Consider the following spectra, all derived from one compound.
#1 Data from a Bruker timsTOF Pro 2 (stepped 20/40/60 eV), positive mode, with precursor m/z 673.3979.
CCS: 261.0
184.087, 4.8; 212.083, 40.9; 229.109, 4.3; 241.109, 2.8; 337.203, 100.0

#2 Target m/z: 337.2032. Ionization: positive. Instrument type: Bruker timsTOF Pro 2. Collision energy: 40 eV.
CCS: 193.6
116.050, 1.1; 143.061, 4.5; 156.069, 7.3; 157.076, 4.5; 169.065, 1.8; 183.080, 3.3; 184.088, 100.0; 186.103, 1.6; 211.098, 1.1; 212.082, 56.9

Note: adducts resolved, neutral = 336.1953 from 673.3979 as [2M+H]+; 336.1959 from 337.2032 as [M+H]+.
Formula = C20H24N4O
Fragments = from the [2M+H]+ precursor, 337.203 C20H25N4O+; 229.109 C12H13N4O+; 212.083 C12H10N3O+; 184.087 C11H10N3+
Smiles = Cc1ccc(Nc2cccc(C(=O)N3CCC3C3CCCC3)c2)nn1
